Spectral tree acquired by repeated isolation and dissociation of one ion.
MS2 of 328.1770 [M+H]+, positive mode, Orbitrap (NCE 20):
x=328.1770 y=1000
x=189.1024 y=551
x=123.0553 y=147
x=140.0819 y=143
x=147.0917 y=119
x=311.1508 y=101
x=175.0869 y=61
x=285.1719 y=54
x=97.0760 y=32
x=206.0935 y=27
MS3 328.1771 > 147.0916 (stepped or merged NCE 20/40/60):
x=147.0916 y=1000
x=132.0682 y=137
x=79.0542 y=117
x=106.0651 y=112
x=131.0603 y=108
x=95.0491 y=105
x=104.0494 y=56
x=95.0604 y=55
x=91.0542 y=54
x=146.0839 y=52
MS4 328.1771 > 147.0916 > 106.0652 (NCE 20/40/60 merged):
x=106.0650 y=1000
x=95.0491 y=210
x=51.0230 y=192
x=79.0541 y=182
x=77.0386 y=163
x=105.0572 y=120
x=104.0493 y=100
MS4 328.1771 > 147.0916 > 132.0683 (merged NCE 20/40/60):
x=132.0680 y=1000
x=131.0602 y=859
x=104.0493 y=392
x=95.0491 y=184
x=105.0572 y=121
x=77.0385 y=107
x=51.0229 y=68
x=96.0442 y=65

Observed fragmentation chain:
C17H22N5O2+ -(C8H11N3O2)-> C9H11N2+ -(C2H3N)-> C7H8N+
C17H22N5O2+ -(C8H11N3O2)-> C9H11N2+ -(CH3)-> C8H8N2+
Formula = C17H21N5O2
Smiles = Cn1nccc1C12CCC(C1)C2C(=O)NCCc1cnc(=O)[nH]c1
